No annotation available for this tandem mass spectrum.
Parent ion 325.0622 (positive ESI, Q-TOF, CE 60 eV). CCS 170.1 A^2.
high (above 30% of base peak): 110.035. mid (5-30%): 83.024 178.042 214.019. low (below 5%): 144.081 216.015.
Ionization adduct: [M+H]+
Calc. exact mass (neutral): 324.0545
Ion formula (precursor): C14H15Cl2N4O+
What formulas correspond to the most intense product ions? 214.019 C10H10Cl2N+, 178.042 C10H9ClN+, 110.035 C4H4N3O+
Formula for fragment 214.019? C10H10Cl2N+
For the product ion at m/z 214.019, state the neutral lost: C4H5N3O
Candidate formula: C14H14Cl2N4O
Rings/DBs: 9
Detected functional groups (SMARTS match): amide; benzene ring; aryl chloride
Structure, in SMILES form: Cc1c(Cl)cc2c(c1Cl)CCCN2C(=O)c1ncn(C)n1
